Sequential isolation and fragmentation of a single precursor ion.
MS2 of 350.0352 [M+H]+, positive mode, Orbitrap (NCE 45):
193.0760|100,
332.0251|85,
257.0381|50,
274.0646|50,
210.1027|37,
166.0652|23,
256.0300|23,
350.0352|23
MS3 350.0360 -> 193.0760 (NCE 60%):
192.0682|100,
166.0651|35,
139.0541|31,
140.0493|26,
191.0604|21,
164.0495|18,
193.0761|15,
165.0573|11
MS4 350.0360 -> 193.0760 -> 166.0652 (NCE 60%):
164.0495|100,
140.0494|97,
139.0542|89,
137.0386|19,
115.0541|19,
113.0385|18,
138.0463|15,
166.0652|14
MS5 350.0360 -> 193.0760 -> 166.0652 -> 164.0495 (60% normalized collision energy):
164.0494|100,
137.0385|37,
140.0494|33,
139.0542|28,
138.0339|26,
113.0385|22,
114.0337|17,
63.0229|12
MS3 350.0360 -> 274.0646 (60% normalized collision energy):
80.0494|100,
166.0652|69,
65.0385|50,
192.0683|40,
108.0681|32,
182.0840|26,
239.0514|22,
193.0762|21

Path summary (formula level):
C15H13ClN3O3S+ -(C2H4ClNO3S)-> C13H9N2+ -(CHN)-> C12H8N+ -(H2)-> C12H6N+
C15H13ClN3O3S+ -(C2HClO)-> C13H12N3O2S+
formula	C15H12ClN3O3S
smiles	O=C(CCl)Nc1cccc(NC2=NS(=O)(=O)c3ccccc32)c1
